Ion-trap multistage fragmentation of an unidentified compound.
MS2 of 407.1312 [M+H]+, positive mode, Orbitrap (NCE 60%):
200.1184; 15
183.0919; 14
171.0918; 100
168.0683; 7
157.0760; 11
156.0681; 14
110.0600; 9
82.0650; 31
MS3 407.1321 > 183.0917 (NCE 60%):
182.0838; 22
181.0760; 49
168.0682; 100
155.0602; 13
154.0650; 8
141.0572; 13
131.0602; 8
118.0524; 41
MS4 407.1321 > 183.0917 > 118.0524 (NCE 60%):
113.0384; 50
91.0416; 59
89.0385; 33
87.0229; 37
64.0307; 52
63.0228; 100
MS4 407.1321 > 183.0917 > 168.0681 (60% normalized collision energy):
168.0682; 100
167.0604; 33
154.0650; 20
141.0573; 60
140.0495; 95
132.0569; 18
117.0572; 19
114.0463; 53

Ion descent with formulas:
C22H17F2N4O2+ -(C10H6F2N2O2)-> C12H11N2+ -(C5H5)-> C7H6N2+
C22H17F2N4O2+ -(C10H6F2N2O2)-> C12H11N2+ -(CH3)-> C11H8N2+
{"formula": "C22H16F2N4O2", "smiles": "[nH]1cc(C2=CCN(C(=O)C(=O)Nc3c(F)cc(C#C)cc3F)CC2)c2cccnc12"}
